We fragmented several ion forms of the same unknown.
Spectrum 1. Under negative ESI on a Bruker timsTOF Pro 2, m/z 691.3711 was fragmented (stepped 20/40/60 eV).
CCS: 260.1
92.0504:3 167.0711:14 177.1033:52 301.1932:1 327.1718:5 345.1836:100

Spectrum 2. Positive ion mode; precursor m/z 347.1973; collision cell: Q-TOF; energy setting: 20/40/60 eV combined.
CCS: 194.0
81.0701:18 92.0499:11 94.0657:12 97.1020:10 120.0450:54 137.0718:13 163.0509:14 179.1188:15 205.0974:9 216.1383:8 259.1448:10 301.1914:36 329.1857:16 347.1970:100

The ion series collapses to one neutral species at 346.1892 from 691.3711 as [2M-H]-; 346.1900 from 347.1973 as [M+H]+.
Q: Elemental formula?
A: C19H26N2O4
Q: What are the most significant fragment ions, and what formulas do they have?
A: from the [M+H]+ precursor, 329.1857 C19H25N2O3+; 301.1914 C18H25N2O2+; 179.1188 C10H15N2O+; 120.0450 C7H6NO+; 81.0701 C6H9+
Q: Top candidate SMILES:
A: CC(C)NC(=O)c1ccc(NC(=O)CC2(C(=O)O)CCCCC2)cc1
